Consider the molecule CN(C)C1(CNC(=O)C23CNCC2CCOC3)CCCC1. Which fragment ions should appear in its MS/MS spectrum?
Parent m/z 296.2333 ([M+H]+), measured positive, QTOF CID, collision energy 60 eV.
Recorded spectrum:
97.0653:100 82.0655:76 79.0547:66 81.0705:53 126.0918:52 125.0605:49 94.0658:35 77.0390:30 108.0814:28 93.0578:23 96.0816:22 80.0498:16
